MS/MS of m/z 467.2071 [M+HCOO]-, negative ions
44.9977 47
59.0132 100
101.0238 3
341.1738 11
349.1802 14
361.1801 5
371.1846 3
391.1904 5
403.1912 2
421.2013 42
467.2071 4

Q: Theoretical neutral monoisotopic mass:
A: 422.2105
Q: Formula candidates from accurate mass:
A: C13H31N10O2PS (-0.2 ppm), C21H31ClN4O3 (+1.0 ppm), C23H31FO6 (-3.7 ppm), C15H33ClF2N4O5 (-4.4 ppm), C19H28ClFN8 (-4.9 ppm); 59 CHNOPSFCl formulas within 5 ppm
Q: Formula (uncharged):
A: C23H31FO6
Q: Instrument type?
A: Orbitrap ID-X
Q: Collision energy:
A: 20% (normalized)
